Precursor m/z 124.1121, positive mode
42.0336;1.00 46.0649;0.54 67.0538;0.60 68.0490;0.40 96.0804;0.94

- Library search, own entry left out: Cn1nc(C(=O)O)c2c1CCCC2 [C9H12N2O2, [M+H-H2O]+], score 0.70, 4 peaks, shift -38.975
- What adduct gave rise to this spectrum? [M+H-H2O]+
- Molecule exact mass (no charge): 141.1154
- What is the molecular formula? C8H15NO
- Annotated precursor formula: C8H14N+
- Product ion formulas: 96.0804 C6H10N+, 68.0490 C4H6N+, 67.0538 C5H7+, 42.0336 C2H4N+
- Class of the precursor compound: Tropane alkaloids
- Substructures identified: alcohol, tertiary amine, piperidine, pyrrolidine
- Structure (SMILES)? CN1C2CCC1CC(O)C2
- Identified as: Tropine
- What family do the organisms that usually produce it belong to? Solanaceae
- Instrument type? Orbitrap ID-X
- CE: NCE 60
